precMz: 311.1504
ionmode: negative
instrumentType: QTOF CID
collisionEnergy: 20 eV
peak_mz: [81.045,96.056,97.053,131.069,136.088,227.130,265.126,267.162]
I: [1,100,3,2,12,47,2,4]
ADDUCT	[M-H]-
FORMULA	C17H20N4O2
FRAGMENTS	267.162 C16H19N4-; 227.130 C13H15N4-; 136.088 C7H10N3-; 96.056 C4H6N3-
SMILES	Cc1nnc(CN2Cc3ccccc3C(C(=O)O)C2)n1C1CC1
